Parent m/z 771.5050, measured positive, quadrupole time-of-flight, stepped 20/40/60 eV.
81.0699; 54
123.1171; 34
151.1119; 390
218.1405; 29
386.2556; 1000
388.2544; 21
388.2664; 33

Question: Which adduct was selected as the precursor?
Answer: [2M+H]+
Question: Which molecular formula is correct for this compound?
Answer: C21H31N5O2
Question: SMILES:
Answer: O=C(NC1(C2CCN(C(=O)C3(C4CCCCC4)CC3)CC2)CC1)c1c[nH]nn1
